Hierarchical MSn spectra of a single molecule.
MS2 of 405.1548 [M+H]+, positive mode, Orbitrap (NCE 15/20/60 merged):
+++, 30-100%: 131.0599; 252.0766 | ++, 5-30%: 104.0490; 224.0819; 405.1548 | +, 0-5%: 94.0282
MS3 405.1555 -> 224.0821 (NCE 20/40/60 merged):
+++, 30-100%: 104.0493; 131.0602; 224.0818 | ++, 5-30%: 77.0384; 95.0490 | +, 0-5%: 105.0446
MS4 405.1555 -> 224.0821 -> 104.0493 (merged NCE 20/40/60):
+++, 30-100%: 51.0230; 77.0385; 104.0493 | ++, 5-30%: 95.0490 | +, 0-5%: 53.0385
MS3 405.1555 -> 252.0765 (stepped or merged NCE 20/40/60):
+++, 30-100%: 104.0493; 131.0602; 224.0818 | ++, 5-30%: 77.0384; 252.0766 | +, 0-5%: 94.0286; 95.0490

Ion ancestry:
C22H21N4O4+ -(C9H11NO3)-> C13H10N3O+ -(C6H4N2O)-> C7H6N+
C22H21N4O4+ -(C8H11NO2)-> C14H10N3O2+
Suggest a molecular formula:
C22H20N4O4
What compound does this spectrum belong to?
N-(2,5-dimethoxyphenyl)-2-[2-(5-phenyl-1,3,4-oxadiazol-2-yl)-1H-pyrrol-1-yl]acetamide
SMILES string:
COc1ccc(OC)c(NC(=O)Cn2cccc2-c2nnc(-c3ccccc3)o2)c1
